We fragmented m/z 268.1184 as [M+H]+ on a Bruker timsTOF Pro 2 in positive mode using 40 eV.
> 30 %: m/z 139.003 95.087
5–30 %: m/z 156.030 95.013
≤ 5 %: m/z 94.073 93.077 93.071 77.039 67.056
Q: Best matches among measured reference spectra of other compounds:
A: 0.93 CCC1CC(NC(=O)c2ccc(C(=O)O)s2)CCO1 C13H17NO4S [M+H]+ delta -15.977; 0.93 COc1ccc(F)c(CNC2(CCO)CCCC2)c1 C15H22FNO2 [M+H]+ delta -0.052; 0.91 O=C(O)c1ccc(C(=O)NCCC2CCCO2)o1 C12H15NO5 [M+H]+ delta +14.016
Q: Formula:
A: C13H17NO5
Q: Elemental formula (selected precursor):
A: C13H18NO5+
Q: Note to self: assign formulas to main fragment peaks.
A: 156.030 C6H6NO4+; 139.003 C6H3O4+; 95.087 C7H11+
Q: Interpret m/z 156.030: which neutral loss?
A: C7H12O
Q: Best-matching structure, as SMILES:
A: O=C(O)c1ccc(C(=O)NCC2CCCCC2O)o1
Q: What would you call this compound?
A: 5-{[(2-hydroxycyclohexyl)methyl]carbamoyl}furan-2-carboxylic acid
